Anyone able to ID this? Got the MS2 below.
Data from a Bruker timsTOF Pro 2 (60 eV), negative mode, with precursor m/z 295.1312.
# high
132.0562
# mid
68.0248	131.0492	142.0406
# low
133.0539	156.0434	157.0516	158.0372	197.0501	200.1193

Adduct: [M-H]-
Formula: C15H16N6O
Smiles: c1cccc2c1nc(NC(=O)c1c[nH]nn1)n2C1CCCC1
